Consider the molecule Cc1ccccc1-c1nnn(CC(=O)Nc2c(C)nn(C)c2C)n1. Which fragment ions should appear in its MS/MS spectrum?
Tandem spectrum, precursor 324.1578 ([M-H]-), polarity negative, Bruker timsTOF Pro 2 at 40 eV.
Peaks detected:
major | 116.0512 131.0612 159.0665 [C8H7N4-]
moderate | 102.0366
minor | 103.0546 118.0662
CCS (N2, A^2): 185.1
